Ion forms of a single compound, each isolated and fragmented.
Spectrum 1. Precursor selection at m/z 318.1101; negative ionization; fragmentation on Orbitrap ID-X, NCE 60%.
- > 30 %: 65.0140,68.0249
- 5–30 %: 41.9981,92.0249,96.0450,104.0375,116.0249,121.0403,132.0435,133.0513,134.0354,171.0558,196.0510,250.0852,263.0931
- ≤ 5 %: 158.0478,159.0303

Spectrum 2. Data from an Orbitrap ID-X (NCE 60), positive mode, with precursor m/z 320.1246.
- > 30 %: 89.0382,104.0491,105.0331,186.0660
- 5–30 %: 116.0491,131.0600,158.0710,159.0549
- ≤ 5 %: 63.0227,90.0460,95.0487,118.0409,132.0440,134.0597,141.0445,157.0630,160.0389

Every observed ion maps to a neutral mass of 319.1174 from 318.1101 as [M-H]-, 319.1173 from 320.1246 as [M+H]+.
1. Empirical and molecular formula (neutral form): C16H13N7O
2. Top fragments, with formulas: from the [M+H]+ precursor, 186.0660 C10H8N3O+; 158.0710 C9H8N3+; 105.0331 C7H5O+; 104.0491 C7H6N+; 89.0382 C7H5+
3. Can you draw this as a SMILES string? O=C(Nc1ccnc2ccnn12)c1ccc(Cn2cncn2)cc1
